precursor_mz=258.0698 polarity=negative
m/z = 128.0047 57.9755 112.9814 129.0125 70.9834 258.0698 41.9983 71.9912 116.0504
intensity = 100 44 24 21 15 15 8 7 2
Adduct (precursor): [M-H]-. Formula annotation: C13H13N3OS. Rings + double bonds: 9. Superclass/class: Organic acids and derivatives > Carboxylic acids and derivatives > Amino acids, peptides, and analogues. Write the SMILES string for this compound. CN1C(=O)C(Cc2c[nH]c3ccccc23)NC1=S. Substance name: Necrostatin-1. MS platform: Orbitrap ID-X, MSn scans merged into one pseudo-MS2. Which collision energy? merged NCE 20/30/40/60.
